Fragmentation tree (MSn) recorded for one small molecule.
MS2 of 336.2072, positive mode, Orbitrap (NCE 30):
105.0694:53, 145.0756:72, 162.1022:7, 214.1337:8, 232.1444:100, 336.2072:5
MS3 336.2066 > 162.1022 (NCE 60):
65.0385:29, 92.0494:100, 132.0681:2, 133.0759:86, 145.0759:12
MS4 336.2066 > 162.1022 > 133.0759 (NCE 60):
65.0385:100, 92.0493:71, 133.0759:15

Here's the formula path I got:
C21H26N3O+ -(C12H14O)-> C9H12N3+ -(CH3N)-> C8H9N2+
- Ion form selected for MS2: [M+H]+
- Proposed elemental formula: C21H25N3O
- Candidate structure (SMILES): CC(C)C(=O)NCCc1nc2ccccc2n1C(C)c1ccccc1
